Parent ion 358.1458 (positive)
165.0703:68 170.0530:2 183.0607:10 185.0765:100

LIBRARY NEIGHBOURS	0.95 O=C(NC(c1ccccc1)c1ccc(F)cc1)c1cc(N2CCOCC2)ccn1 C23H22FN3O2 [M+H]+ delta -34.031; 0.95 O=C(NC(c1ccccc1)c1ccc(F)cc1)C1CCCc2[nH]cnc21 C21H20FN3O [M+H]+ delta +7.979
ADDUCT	[M+H]+
FORMULA	C20H20FNO4
FRAGMENTS	185.0765 C13H10F+; 183.0607 C13H8F+; 165.0703 C13H9+
RDBE	11
GROUPS	carboxylic acid; amide; benzene ring; aryl fluoride
NAME	rac-(2R,3R,5R)-5-{[(3-fluorophenyl)(phenyl)methyl]carbamoyl}-3-methyloxolane-2-carboxylic acid
SMILES	c1(C(NC(=O)C2CC(C)C(C(=O)O)O2)c2ccccc2)cccc(F)c1
INSTRUMENT	Bruker timsTOF Pro 2
COLLISION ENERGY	40 eV
CCS	187.0
